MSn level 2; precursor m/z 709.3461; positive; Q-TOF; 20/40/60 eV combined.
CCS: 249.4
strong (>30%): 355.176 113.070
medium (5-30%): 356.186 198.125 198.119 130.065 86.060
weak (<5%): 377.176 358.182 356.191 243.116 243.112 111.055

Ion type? [2M+H]+. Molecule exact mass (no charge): 354.1692. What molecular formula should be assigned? C19H22N4O3. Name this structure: 4-(3-oxo-3-{3-[5-(propan-2-yl)-1,3,4-oxadiazol-2-yl]morpholin-4-yl}propyl)benzonitrile. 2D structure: C1COCC(c2nnc(C(C)C)o2)N1C(=O)CCc1ccc(C#N)cc1.
